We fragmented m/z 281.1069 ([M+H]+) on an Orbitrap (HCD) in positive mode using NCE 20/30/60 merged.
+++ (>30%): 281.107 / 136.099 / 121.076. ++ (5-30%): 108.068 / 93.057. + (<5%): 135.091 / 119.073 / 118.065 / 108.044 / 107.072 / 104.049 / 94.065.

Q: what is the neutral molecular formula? C12H16N4O2S
Compound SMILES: CCN(c1cccnc1C)S(=O)(=O)c1ccnn1C
